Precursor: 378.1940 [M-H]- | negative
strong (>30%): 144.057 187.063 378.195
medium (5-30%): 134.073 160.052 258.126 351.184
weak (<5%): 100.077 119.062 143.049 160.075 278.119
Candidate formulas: C21H25N5O2 (+1.2 ppm), C13H29F4N5OS (-4.3 ppm), C10H27F2N7O6 (+5.8 ppm), C14H30N5O5P (+7.4 ppm); 43 CHNOPSFCl formulas within 10 ppm
Formula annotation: C21H25N5O2
Fragment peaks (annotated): 187.063 C9H7N4O-; 160.052 C8H6N3O-; 144.057 C8H6N3-; 134.073 C7H8N3-; 100.077 C5H10NO-
Canonical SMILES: c1(CN(C)C(=O)C(C)C)ccc(C(=O)Nc2ncnc3[nH]c(C)c(C)c23)cc1
Chemical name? N-{5,6-dimethyl-7H-pyrrolo[2,3-d]pyrimidin-4-yl}-4-[(N,2-dimethylpropanamido)methyl]benzamide
Instrument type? Bruker timsTOF Pro 2
Energy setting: 40 eV
Collision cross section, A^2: 207.0
